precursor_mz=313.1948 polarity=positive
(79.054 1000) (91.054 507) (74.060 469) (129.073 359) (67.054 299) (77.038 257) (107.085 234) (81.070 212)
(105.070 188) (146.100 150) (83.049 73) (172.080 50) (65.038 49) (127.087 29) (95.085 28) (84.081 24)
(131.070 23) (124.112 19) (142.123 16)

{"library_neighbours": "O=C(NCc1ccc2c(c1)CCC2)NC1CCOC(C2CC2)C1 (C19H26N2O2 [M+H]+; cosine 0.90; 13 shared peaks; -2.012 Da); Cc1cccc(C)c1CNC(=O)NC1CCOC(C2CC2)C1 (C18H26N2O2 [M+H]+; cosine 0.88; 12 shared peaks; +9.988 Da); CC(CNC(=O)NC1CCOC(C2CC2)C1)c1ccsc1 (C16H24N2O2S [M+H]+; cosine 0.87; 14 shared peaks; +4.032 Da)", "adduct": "[M+H]+", "candidate_formulas": "C16H28N2O2S (+1.2 ppm), C15H30ClFO3 (+2.5 ppm), C12H28N2O7 (-6.8 ppm); 23 CHNOPSFCl formulas within 10 ppm", "formula": "C16H28N2O2S", "fragments": "91.054 C7H7+; 79.054 C6H7+; 74.060 C3H8NO+", "smiles": "N(C(=O)NC1CCOC(C2CC2)C1)C1CCC(SCC)C1", "instrument": "Bruker timsTOF Pro 2", "collision_energy": "40 eV", "ccs": "177.4"}
